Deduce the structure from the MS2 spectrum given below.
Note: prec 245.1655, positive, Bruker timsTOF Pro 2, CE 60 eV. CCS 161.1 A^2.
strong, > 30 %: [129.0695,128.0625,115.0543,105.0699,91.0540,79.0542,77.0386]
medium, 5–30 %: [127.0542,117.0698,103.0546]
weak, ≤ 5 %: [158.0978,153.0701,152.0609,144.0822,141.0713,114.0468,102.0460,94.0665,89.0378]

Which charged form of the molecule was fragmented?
[M+H]+
Which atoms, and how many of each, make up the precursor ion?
C15H21N2O+
Mass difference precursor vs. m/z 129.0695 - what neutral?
C5H12N2O
Write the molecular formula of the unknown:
C15H20N2O
Equivalents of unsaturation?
7
Key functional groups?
amide; secondary amine; benzene ring
SMILES:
C1(NC2CC(c3cccc(C)c3)C2)(C(N)=O)CC1
Which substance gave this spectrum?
1-{[3-(3-methylphenyl)cyclobutyl]amino}cyclopropane-1-carboxamide
